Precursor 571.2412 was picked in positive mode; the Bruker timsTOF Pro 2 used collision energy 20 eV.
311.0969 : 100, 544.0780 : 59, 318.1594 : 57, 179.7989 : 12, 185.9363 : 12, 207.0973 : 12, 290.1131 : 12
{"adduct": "[2M+H]+", "neutral_mass": "285.1165", "formula": "C17H16FNO2"}
